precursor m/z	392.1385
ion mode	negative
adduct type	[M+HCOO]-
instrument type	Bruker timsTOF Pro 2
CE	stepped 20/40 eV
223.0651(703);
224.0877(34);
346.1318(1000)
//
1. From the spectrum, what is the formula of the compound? C18H22ClN3O2
2. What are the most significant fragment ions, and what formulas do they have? 346.1318 C18H21ClN3O2-, 223.0651 C11H12ClN2O-
3. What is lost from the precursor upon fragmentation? CH2O2 (formic acid from the adduct) to 346.1318
4. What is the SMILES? Cc1noc(C)c1CCNC(=O)NCC1(c2cccc(Cl)c2)CC1
